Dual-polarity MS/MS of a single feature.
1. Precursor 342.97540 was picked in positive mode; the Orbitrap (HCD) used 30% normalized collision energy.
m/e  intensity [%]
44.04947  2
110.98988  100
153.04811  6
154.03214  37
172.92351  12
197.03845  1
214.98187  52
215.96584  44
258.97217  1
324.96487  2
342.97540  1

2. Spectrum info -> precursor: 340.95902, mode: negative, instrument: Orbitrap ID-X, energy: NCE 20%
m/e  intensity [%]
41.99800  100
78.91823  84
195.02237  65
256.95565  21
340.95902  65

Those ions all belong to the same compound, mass 341.9681 from 342.97540 as [M+H]+, 341.9663 from 340.95902 as [M-H]-.
- Give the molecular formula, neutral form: C12H11BrN2O3S
- Fragment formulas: from the [M+H]+ precursor, 215.96584 C7H7BrNO2+, 214.98187 C7H8BrN2O+, 172.92351 C5H2BrO2+, 154.03214 C7H8NOS+, 110.98988 C5H3OS+
- SMILES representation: O=C(NCCNC(=O)c1cccs1)c1ccc(Br)o1
